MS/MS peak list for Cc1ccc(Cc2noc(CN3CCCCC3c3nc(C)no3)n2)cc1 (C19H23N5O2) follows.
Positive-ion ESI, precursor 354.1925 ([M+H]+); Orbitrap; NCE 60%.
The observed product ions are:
# Ion m/z	I(rel)	assignment
43.0177	202
44.0493	46	C2H6N+
56.0492	25	C3H6N+
79.0539	38	C6H7+
84.0804	999	C5H10N+
94.0648	36	C6H8N+
96.0804	553	C6H10N+
105.0695	868	C8H9+
109.0757	36	C6H9N2+
138.1024	290	C7H12N3+
139.0864	21	C7H11N2O+
166.0973	20	C8H12N3O+
180.1132	265	C9H14N3O+
